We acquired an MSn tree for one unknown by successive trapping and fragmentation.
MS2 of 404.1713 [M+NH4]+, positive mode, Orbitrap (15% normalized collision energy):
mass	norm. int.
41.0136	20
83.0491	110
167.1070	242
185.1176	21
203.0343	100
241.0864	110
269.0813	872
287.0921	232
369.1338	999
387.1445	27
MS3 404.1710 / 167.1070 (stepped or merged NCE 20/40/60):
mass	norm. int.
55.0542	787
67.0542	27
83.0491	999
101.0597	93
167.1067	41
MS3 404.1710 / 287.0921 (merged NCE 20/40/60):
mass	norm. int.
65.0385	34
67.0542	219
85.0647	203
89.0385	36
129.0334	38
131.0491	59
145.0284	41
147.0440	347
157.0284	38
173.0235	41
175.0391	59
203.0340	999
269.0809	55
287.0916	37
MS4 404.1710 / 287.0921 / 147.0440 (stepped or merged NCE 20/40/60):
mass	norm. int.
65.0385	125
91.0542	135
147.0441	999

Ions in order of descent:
C21H26NO7+, minus C11H11NO5 gives C10H15O2+
C21H26NO7+, minus C5H11NO2 gives C16H15O5+, minus C7H8O3 gives C9H7O2+
{"formula": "C21H22O7", "class": "Furanocoumarins", "smiles": "CC=C(C)C(=O)OC(C)(C)C(O)COc1c2occc2cc2ccc(=O)oc12", "name": "[3-hydroxy-2-methyl-4-(7-oxofuro[3,2-g]chromen-9-yl)oxybutan-2-yl] (Z)-2-methylbut-2-enoate"}
